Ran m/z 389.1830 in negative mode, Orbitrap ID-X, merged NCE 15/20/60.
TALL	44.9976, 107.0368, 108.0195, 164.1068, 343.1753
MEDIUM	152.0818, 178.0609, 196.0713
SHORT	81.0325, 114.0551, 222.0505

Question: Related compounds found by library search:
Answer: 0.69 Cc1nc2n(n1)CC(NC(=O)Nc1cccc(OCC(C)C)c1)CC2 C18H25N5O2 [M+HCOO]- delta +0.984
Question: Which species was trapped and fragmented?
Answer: [M+HCOO]-
Question: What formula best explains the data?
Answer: C18H24N4O3
Question: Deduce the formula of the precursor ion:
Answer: C19H25N4O5-
Question: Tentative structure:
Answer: CCCCOc1ccc(NC(=O)Nc2cnn(C3CCOC3)c2)cc1
